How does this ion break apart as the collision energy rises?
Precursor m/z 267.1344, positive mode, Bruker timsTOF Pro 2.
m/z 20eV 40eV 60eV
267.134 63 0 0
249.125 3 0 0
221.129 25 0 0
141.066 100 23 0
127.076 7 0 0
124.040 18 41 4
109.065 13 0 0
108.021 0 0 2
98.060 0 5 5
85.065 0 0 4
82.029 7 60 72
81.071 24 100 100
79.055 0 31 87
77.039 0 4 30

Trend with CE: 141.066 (C6H9N2O2+) dominant early, 81.071 (C6H9+) dominant late.
1. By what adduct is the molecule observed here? [M+H]+
2. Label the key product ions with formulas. 221.129 C12H17N2O2+; 141.066 C6H9N2O2+; 124.040 C6H6NO2+; 109.065 C7H9O+; 82.029 C4H4NO+; 81.071 C6H9+; 79.055 C6H7+; 77.039 C6H5+
3. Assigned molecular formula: C13H18N2O4
4. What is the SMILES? Cc1noc(C)c1C(=O)NC1CCC(C(=O)O)CC1
